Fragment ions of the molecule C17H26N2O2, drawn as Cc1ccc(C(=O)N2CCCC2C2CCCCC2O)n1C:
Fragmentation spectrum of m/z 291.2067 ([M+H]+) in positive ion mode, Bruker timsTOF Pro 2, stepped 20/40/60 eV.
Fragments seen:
# high (over 30%)
122.0605 [C7H8NO+]
# mid (5 to 30%)
94.0658 [C6H8N+], 152.1441 [C10H18N+], 273.1971 [C17H25N2O+], 291.2071 [C17H27N2O2+]
